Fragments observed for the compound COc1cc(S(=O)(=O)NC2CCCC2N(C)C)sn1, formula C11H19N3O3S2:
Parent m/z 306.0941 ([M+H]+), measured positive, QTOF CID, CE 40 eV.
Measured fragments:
83.9912	61
98.9780	37
110.0972	17
112.1132	100
114.0017	63
116.0174	20
177.9633	78
194.9902	48
CCS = 167.0
